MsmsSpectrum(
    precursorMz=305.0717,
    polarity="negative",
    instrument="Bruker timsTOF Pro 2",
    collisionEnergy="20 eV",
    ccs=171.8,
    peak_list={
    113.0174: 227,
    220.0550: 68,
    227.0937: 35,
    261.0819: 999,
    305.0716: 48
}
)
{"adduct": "[M-H]-", "formula": "C13H14N4O3S", "fragments": "261.0819 C12H13N4OS-, 113.0174 C4H5N2S-", "rdbe": "9", "smiles": "O=C(O)c1csc(CNC(=O)c2cnn3c2CCCC3)n1"}
